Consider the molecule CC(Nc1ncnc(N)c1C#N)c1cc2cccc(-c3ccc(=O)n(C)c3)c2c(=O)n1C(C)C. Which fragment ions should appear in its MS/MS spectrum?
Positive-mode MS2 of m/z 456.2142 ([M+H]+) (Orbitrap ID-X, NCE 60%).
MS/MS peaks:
s, > 30 %	279.1133 [C17H15N2O2+]; 136.0614 [C5H6N5+]
m, 5–30 %	280.1198; 263.1181 [C17H15N2O+]; 235.1233 [C16H15N2+]; 233.1075 [C16H13N2+]; 211.0868; 210.0914 [C14H12NO+]
